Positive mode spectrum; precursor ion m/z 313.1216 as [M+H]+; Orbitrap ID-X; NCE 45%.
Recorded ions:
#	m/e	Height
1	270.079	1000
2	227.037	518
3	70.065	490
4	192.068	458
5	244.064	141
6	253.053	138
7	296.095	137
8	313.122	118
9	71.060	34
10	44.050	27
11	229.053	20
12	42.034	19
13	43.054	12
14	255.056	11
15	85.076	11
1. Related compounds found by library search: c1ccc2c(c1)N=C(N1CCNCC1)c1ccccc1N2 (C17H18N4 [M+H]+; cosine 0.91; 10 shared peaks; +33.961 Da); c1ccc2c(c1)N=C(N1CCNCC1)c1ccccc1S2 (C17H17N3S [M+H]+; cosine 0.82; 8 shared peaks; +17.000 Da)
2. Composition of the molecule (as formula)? C17H17ClN4
3. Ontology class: Benzodiazepines / Dibenzodiazepines
4. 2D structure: Clc1ccc2c(c1)N=C(N1CCNCC1)c1ccccc1N2
5. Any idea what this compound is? N-Desmethylclozapine
